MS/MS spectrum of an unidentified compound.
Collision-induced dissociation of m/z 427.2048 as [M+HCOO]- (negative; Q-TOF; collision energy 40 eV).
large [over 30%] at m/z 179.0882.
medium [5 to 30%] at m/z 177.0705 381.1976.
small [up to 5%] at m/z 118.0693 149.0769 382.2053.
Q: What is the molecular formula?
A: C23H27FN2O2
Q: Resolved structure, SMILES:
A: CC(CNC(=O)C1(c2ccc(F)cc2)CCOCC1)N1CCc2ccccc21
